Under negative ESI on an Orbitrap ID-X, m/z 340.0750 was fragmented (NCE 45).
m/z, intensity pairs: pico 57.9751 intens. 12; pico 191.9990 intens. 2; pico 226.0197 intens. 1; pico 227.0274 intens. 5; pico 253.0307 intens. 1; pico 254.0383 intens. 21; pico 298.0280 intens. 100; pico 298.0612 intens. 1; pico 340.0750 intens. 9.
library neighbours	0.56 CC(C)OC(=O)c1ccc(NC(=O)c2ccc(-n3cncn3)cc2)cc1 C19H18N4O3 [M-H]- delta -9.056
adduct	[M-H]-
candidate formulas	C11H16N7O2PS (-0.3 ppm), C10H18ClFN5O3P (+0.9 ppm), C12H22Cl2N3O2P (-1.2 ppm), C17H15N3O3S (-3.3 ppm), C12H18F2NO6P (-5.0 ppm); 43 CHNOPSFCl formulas within 5 ppm
formula	C17H15N3O3S
fragments	298.0280 C14H8N3O3S-; 254.0383 C13H8N3OS-
groups	ester; amide; benzene ring; pyridine; thiazole
smiles	CC(C)OC(=O)c1ccc2nc(NC(=O)c3cccnc3)sc2c1
